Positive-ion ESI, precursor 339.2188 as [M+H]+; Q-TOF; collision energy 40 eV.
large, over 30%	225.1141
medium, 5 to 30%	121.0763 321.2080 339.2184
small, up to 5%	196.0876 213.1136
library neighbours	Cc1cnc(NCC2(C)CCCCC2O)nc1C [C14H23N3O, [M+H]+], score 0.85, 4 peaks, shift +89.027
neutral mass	338.2107
formula	C20H26N4O
precursor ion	C20H27N4O+
fragments	321.2080 C20H25N4+; 225.1141 C13H13N4+; 121.0763 C7H9N2+
neutral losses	H2O (water) to 321.2080
smiles	CCCC1(O)CCN(c2nc(-c3ccccn3)nc3c2CCC3)CC1
